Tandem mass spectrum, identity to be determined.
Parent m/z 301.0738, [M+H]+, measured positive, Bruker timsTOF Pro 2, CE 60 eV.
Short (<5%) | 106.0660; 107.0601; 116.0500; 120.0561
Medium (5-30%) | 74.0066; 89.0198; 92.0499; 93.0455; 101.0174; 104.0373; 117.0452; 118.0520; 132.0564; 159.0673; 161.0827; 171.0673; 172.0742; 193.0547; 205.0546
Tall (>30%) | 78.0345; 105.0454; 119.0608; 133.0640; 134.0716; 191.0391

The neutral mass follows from [M+H]+ as 301.0738 - 1.0073 = 300.0665 Da.
Accurate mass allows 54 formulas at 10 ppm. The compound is C12H11F3N4S (+2.9 ppm, 8 rings plus double bonds).
Interpretation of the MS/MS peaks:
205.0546 C9H9N4S+, loss of C3H3F3
193.0547 C8H9N4S+, loss of C4H3F3
191.0391 C8H7N4S+, loss of C4H5F3
161.0827 C8H9N4+, loss of C4H3F3S
159.0673 C8H7N4+, loss of C4H5F3S
89.0198 C4H3F2+, loss of C8H9FN4S
78.0345 C5H4N+, loss of C7H8F3N3S
Substructure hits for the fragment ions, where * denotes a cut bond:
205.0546 *CSc1nnc(-c2cccnc2)n1C
193.0547 *Sc1nnc(-c2cccnc2)n1C
191.0391 *Sc1nnc(-c2cccnc2)n1C
161.0827 *c1nnc(-c2cccnc2)n1C
Best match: 3-{4-methyl-5-[(3,4,4-trifluorobut-3-en-1-yl)sulfanyl]-4H-1,2,4-triazol-3-yl}pyridine (C12H11F3N4S), SMILES Cn1c(SCCC(F)=C(F)F)nnc1-c1cccnc1
